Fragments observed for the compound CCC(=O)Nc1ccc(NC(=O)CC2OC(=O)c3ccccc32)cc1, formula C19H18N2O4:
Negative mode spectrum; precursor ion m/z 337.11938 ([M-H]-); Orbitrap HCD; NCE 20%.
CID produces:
67.02959	3
147.04488	100	C9H7O2-
163.08743	3	C9H11N2O-
248.10855	3
251.11911	7	C16H15N2O-
293.13022	7	C18H17N2O2-
294.11401	16	C18H16NO3-
295.10934	17	C17H15N2O3-
337.11981	50	C19H17N2O4-
